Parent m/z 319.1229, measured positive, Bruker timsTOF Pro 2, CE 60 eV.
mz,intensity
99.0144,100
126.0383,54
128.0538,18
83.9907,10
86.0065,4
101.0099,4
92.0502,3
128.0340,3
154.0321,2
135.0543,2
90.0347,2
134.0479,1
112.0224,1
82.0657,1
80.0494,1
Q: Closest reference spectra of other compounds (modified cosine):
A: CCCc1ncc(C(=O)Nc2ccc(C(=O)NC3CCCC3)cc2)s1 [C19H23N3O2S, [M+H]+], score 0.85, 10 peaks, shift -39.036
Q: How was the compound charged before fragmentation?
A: [M+H]+
Q: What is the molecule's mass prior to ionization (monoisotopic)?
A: 318.1150
Q: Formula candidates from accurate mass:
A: C10H21F2N2O5P (0.0 ppm), C15H18N4O2S (+1.8 ppm), C11H24ClFN2O3S (-7.5 ppm); 58 CHNOPSFCl formulas within 10 ppm
Q: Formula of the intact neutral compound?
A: C15H18N4O2S
Q: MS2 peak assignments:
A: 128.0538 C6H10NS+; 126.0383 C6H8NS+; 99.0144 C4H5NS+
Q: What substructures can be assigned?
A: amide; urea; benzene ring; thiazole
Q: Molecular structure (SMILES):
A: O=C(Nc1cccc(NC(=O)NC)c1)c1cnc(CCC)s1
